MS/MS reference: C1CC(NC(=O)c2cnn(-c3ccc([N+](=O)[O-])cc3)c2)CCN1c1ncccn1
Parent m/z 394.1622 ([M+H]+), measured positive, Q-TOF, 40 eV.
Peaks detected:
m/z 108.056 (I=53) [C5H6N3+]
m/z 134.072 (I=28) [C7H8N3+]
m/z 162.103 (I=45) [C9H12N3+]
m/z 170.048 (I=22)
m/z 186.043 (I=2)
m/z 216.041 (I=100) [C10H6N3O3+]
Ion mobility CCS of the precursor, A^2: 203.4
